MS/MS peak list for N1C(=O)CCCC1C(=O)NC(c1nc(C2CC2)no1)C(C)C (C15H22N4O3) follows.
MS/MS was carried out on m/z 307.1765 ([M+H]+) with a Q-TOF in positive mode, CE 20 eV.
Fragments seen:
big peaks (> 30 %): 98.061 [C5H8NO+],182.129 [C9H16N3O+],197.129 [C10H17N2O2+],307.177 [C15H23N4O3+]. mid-size peaks (5–30 %): 72.082 [C4H10N+],165.102 [C9H13N2O+].
CCS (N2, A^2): 180.1
